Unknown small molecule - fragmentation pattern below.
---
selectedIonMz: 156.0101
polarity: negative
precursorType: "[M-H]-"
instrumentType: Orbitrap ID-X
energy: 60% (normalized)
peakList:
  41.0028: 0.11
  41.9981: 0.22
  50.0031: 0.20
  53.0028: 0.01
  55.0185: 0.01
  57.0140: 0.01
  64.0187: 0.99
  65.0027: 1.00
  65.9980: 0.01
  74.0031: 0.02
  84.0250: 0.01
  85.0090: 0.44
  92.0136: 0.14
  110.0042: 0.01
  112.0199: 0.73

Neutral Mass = 157.0175
Precursor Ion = C6H3FNO3-
Fragments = 112.0199 C5H3FNO-, 64.0187 C4H2N-, 41.9981 CNO-
Neutral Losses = CO2 (carbon dioxide) to 112.0199
Diagnostic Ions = 41.9981 = cyanate
Formula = C6H4FNO3
Rdbe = 5
Groups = carboxylic acid; pyridine; aryl fluoride
Smiles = O=C(O)c1cc(F)c[nH]c1=O
Name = 5-FLUORO-2-HYDROXYNICOTINIC ACID
